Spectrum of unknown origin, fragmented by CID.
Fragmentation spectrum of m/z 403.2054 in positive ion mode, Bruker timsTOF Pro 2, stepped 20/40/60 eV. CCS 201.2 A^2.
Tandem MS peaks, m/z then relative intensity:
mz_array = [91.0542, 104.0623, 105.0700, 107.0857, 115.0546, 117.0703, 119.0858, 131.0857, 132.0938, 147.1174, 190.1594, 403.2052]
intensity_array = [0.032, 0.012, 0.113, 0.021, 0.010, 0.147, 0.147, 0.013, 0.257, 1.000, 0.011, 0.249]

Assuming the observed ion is [M+H]+, M is 403.2054 - 1.0073 = 402.1981 Da.
The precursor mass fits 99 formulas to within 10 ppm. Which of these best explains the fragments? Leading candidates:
C20H24F2N6O +0.4 ppm, 100%
C22H30N2O3S +1.0 ppm, 100%
C14H26N8O6 +1.5 ppm, 100%
C23H23FN6 +3.2 ppm, 100%
Coverage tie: C22H30N2O3S and C14H26N8O6. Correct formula C22H30N2O3S, mass error +1.0 ppm, RDBE 9.
Here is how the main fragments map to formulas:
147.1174 C11H15+, loss of C11H16N2O3S
132.0938 C10H12+, loss of C12H19N2O3S
119.0858 C9H11+, loss of C13H20N2O3S
117.0703 C9H9+, loss of C13H22N2O3S
105.0700 C8H9+, loss of C14H22N2O3S
91.0542 C7H7+, loss of C15H24N2O3S; benzyl/tropylium
Possible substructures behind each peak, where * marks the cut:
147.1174 *Cc1ccc(C(C)(C)C)cc1
132.0938 *c1ccc(C(C)(C)C)cc1
Structure: Cc1ccc(S(C)(=O)=O)cc1NC(=O)CN(C)Cc1ccc(C(C)(C)C)cc1 (C22H30N2O3S).
